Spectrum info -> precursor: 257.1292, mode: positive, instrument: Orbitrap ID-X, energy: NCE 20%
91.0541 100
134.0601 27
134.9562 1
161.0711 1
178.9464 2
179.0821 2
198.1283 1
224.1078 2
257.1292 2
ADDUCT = [M+H]+
CANDIDATE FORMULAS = C8H16N8S (+0.2 ppm), C10H19F3N2S (-0.7 ppm), C15H16N2O2 (+2.9 ppm), C13H21O3P (-3.5 ppm), C14H21ClO2 (-4.2 ppm); 9 CHNOPSFCl formulas within 5 ppm
FORMULA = C15H16N2O2
PRECURSOR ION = C15H17N2O2+
FRAGMENTS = 134.0601 C8H8NO+, 91.0541 C7H7+
DIAGNOSTIC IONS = 91.0541 = benzyl/tropylium
CLASS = Benzene and substituted derivatives / Phenylmethylamines
GROUPS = amide; aniline nitrogen; benzene ring
SMILES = c1ccccc1CNc1cc(C(=O)NO)ccc1C
NAME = TH34
